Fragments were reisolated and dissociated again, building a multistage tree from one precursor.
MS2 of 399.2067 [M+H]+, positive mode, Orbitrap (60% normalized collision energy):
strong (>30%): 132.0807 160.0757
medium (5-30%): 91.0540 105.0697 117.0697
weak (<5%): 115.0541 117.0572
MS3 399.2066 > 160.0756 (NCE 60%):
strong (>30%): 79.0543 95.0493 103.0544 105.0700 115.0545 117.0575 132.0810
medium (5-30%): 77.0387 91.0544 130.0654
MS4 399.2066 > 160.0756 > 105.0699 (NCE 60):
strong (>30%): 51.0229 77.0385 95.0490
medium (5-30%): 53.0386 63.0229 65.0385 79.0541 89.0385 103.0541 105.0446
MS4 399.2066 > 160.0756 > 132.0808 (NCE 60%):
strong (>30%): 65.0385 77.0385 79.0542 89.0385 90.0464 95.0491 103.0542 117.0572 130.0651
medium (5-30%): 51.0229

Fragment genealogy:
C26H27N2O2+ -(C16H17NO)-> C10H10NO+ -(C2HNO)-> C8H9+
C26H27N2O2+ -(C16H17NO)-> C10H10NO+ -(CO)-> C9H10N+
Question: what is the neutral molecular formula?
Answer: C26H26N2O2
Question: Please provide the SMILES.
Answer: CC(NC(=O)C(Cc1ccccc1)Cc1ccccc1)c1ccc2c(c1)CC(=O)N2
